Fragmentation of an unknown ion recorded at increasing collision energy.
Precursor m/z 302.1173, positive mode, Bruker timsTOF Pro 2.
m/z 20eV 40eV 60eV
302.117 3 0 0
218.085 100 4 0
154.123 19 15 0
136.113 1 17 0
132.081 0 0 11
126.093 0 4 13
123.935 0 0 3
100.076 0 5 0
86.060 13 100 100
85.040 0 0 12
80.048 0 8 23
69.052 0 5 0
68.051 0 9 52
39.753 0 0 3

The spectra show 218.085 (C9H16NO3S+) as the strongest signal at low energy, with 86.060 (C4H8NO+) taking its place at high energy.
{"adduct": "[M+H]+", "formula": "C12H19N3O4S", "smiles": "Cc1noc(C2CC(O)CN2S(=O)(=O)CCC2CC2)n1"}
